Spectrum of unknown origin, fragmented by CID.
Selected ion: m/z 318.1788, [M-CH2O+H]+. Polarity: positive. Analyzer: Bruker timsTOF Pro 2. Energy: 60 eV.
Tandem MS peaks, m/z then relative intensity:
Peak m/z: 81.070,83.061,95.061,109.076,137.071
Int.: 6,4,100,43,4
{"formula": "C19H23F2N3O", "smiles": "Cc1nn(C)c(C)c1C(=O)N1CCC(Cc2ccc(F)c(F)c2)CC1"}
